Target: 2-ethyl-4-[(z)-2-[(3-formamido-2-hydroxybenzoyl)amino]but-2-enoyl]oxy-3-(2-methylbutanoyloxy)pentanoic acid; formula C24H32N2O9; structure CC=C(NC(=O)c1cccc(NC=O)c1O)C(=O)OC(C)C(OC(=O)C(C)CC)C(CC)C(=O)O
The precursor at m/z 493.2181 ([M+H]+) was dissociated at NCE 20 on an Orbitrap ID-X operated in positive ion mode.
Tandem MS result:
over 30% at m/z 127.0755 [C7H11O2+],164.0346 [C8H6NO3+],229.1441 [C12H21O4+],247.0719 [C12H11N2O4+],265.0823 [C12H13N2O5+].
5 to 30% at m/z 182.0453,219.0770 [C11H11N2O3+].
up to 5% at m/z 136.0398 [C7H6NO2+],248.0560 [C12H10NO5+],330.0959.
